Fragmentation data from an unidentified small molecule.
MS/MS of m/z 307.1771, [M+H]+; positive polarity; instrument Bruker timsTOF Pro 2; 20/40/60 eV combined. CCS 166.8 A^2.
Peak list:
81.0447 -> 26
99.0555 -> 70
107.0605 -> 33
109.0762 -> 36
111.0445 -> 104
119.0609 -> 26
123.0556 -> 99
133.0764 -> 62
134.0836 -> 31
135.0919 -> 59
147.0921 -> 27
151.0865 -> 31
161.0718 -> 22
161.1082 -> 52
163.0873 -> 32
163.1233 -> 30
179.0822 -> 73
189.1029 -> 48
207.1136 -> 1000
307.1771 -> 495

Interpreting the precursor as [M+H]+ gives M = 307.1771 - 1.0073, i.e. 306.1698 Da.
We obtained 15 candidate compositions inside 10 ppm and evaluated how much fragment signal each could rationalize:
C15H22N4O3 +2.1 ppm, 98%
C10H23ClN8O +4.9 ppm, 67%
C9H23N8O2P +5.4 ppm, 85%
C10H20F2N8O -9.8 ppm, 25%
Result: C15H22N4O3 explains the most MS/MS signal at +2.1 ppm, RDBE 7.
Going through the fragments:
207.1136 C11H15N2O2+, loss of C4H8N2O
189.1029 C11H13N2O+, loss of C4H10N2O2
179.0822 C9H11N2O2+, loss of C6H12N2O
161.1082 C10H13N2+, loss of C5H10N2O3
135.0919 C8H11N2+, loss of C7H12N2O3
133.0764 C8H9N2+, loss of C7H14N2O3
123.0556 C6H7N2O+, loss of C9H16N2O2
111.0445 C6H7O2+, loss of C9H16N4O
99.0555 C4H7N2O+, loss of C11H16N2O2
Putative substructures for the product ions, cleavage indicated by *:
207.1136 *C(=O)C1CCCOC1c1nccn1CC
179.0822 *C(=O)C1CCCOC1c1nccn1*
123.0556 *OC(*)c1nccn1CC
111.0445 *C(=O)C1CCCOC1*
Our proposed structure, CCn1ccnc1C1OCCCC1C(=O)N1CCNC(=O)C1, matches the formula C15H22N4O3.
